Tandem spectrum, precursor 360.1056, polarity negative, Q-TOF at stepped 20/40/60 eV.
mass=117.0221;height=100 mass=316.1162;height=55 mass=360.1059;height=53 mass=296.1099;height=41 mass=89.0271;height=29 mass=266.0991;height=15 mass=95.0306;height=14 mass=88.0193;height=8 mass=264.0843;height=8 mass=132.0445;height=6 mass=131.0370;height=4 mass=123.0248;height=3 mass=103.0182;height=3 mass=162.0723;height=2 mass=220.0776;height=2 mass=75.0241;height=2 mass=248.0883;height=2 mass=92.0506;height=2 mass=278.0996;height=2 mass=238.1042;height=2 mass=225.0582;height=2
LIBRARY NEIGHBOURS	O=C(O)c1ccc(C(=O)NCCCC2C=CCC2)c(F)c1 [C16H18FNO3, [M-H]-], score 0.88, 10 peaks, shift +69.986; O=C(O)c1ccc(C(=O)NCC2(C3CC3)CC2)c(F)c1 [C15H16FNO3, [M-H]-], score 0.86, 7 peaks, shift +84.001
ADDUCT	[M-H]-
NEUTRAL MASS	361.1126
FORMULA	C19H17F2NO4
FRAGMENTS	316.1162 C18H16F2NO2-; 266.0991 C17H13FNO-; 132.0445 C8H6NO-; 123.0248 C7H4FO-; 117.0221 C7H3NO-; 95.0306 C6H4F-; 89.0271 C6H3N-; 88.0193 C6H2N-
SMILES	O=C(O)c1ccc(C(=O)NCC2CCOC2c2ccc(F)cc2)c(F)c1
NAME	rac-3-fluoro-4-({[(2R,3S)-2-(4-fluorophenyl)oxolan-3-yl]methyl}carbamoyl)benzoic acid
